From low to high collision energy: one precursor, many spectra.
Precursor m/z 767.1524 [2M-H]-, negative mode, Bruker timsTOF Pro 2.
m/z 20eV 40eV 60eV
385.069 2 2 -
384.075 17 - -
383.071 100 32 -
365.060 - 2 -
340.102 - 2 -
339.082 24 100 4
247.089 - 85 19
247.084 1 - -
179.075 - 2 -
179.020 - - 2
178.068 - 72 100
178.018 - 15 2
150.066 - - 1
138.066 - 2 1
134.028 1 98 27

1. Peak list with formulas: 339.082 C15H16FN2O4S-, 247.089 C13H12FN2O2-, 178.068 C10H9FNO-, 178.018 C5H8NO4S-, 134.028 C4H8NO2S-
2. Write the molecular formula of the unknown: C16H17FN2O6S
3. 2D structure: O=C(O)C1CS(=O)(=O)CCN1C(=O)C1CCN(c2ccc(F)cc2)C1=O
